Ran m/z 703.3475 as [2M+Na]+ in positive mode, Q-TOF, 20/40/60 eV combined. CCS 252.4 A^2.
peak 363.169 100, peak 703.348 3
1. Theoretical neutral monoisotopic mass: 340.1787
2. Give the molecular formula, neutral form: C20H24N2O3
3. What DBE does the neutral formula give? 10
